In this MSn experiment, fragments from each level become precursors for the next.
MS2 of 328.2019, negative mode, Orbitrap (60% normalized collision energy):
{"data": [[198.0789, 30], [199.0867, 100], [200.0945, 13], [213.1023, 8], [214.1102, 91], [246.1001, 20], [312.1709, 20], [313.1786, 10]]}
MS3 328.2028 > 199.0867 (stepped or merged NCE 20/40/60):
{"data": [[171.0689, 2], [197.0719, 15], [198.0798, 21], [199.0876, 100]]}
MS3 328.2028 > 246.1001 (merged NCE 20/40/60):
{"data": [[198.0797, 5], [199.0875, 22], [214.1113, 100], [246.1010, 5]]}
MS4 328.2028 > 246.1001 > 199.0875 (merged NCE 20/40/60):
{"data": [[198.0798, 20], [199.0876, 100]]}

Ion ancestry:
C19H26N3O2- -(C7H15NO)-> C12H11N2O-
ADDUCT	[M-H]-
FORMULA	C19H27N3O2
SMILES	C(c1c(C)[nH]c2ccc(N(C)C)cc2c1=O)N1CC(C)OC(C)C1
NAME	6-(dimethylamino)-3-[(2,6-dimethyl-4-morpholinyl)methyl]-2-methyl-4-quinolinol
